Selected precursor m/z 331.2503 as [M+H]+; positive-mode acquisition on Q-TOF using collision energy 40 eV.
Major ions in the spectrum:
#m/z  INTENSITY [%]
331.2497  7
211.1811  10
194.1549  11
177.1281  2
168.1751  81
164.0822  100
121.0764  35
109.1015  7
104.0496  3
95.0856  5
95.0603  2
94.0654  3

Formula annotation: C19H30N4O
Q: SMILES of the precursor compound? C1(NC(=O)N2CCCC3(CCCCC3)CC2)CCc2[nH]cnc2C1
Best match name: N-(4,5,6,7-tetrahydro-1H-1,3-benzodiazol-5-yl)-9-azaspiro[5.6]dodecane-9-carboxamide
